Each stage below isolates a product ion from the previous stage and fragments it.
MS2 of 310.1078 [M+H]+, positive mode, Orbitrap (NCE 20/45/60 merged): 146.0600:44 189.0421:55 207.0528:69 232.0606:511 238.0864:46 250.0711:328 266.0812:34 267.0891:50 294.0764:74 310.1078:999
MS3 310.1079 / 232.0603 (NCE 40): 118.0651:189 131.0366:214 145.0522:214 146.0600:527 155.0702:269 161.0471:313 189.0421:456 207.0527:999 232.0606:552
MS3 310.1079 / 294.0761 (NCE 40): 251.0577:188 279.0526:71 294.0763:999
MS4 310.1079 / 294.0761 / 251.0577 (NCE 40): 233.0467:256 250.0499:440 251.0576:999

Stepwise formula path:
C18H16NO4+, minus C6H6 gives C12H10NO4+
C18H16NO4+, minus CH4 gives C17H12NO4+, minus C2H3O gives C15H9NO3+
formula: C18H15NO4
smiles: COc1cc(OC)c2c(=O)c(C(=O)c3ccccc3)c[nH]c2c1
